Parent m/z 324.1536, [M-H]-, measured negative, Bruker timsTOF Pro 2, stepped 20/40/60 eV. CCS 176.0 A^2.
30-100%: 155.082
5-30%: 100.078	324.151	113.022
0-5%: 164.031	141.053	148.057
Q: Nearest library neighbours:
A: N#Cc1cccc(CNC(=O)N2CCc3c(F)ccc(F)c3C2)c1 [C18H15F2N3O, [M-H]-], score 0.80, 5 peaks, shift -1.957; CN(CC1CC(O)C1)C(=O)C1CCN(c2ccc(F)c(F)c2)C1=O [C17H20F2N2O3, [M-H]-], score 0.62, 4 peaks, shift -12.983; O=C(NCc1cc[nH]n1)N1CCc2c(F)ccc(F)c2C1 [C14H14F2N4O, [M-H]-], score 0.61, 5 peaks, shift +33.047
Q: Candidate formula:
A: C16H21F2N3O2
Q: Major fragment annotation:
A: 155.082 C7H11N2O2-; 113.022 C6H3F2-; 100.078 C5H10NO-
Q: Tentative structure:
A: CCCNC(=O)CCNC(=O)N1CCc2c(F)ccc(F)c2C1
Q: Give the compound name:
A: 3-[(5,8-difluoro-1,2,3,4-tetrahydroisoquinoline-2-carbonyl)amino]-N-propylpropanamide
